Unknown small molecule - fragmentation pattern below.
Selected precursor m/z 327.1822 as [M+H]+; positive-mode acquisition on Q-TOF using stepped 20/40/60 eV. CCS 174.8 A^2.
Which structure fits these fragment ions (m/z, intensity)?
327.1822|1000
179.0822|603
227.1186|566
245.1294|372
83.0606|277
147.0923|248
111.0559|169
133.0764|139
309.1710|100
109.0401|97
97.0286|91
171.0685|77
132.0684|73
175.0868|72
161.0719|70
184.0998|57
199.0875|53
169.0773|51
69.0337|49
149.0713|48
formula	C18H22N4O2
smiles	CN1CCN(C(=O)C2CCOC2c2nccn2C)c2ccccc21
